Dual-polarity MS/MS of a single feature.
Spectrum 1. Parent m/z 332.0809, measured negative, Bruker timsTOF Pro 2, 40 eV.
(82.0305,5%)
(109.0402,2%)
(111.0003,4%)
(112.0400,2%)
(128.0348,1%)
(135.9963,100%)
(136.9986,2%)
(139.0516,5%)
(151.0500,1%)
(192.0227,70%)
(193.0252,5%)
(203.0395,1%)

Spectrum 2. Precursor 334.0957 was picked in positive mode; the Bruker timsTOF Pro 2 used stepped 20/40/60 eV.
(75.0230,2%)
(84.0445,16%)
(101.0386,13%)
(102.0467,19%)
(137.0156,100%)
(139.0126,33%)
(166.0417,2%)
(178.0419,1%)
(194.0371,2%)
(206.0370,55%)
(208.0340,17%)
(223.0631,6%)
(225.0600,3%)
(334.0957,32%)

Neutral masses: 333.0882 from 332.0809 as [M-H]-; 333.0884 from 334.0957 as [M+H]+.
1. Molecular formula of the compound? C16H16ClN3O3
2. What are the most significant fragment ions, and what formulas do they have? from the [M+H]+ precursor, 223.0631 C11H12ClN2O+; 206.0370 C11H9ClNO+; 84.0445 C4H6NO+
3. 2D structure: Cc1nc(CNC(=O)C2CCC(=O)N2)oc1-c1ccc(Cl)cc1
